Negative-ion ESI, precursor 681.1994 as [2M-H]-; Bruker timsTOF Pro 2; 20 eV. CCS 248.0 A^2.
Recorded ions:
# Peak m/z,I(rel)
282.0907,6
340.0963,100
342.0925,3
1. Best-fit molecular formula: C16H20ClNO5
2. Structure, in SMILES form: COC1(C(=O)Nc2ccc(OCC(=O)O)c(Cl)c2)CCCCC1
3. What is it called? 2-[2-chloro-4-(1-methoxycyclohexaneamido)phenoxy]acetic acid
